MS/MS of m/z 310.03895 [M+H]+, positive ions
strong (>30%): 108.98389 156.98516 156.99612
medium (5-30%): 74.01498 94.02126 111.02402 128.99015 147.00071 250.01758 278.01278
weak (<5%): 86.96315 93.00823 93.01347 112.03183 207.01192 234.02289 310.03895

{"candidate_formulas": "C13H9ClFN3O3 (+0.1 ppm), C7H10F3NO9 (+2.9 ppm), C15H8N3O3P (+4.4 ppm); 35 CHNOPSFCl formulas within 5 ppm", "formula": "C13H9ClFN3O3", "name": "methyl 3-(5-chloro-2-fluorobenzamido)pyrazine-2-carboxylate", "smiles": "COC(=O)c1nccnc1NC(=O)c1cc(Cl)ccc1F", "instrument": "Orbitrap ID-X, MSn scans merged into one pseudo-MS2", "collision_energy": "stepped or merged NCE 20/30/40/60"}
